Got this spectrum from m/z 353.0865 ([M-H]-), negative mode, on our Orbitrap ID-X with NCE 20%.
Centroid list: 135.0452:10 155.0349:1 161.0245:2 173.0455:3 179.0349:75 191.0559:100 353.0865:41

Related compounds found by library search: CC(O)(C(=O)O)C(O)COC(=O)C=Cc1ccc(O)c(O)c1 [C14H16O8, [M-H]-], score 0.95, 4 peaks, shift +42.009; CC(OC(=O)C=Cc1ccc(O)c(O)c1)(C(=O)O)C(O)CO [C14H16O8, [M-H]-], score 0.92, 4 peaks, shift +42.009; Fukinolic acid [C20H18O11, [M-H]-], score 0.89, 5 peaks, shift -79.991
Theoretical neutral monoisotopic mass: 354.0951
What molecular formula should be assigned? C16H18O9
Determine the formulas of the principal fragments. 191.0559 C7H11O6-, 179.0349 C9H7O4-, 173.0455 C7H9O5-, 135.0452 C8H7O2-
Which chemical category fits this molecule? Organic oxygen compounds > Organooxygen compounds > Alcohols and polyols
Origin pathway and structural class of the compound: Shikimates and Phenylpropanoids; Phenylpropanoids (C6-C3); Cinnamic acids and derivatives
Output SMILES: O=C(C=Cc1ccc(O)c(O)c1)OC1CC(O)(C(=O)O)CC(O)C1O
Known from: Malus pumila, Malus domestica, Hypericum perforatum, Prunus domestica, among others
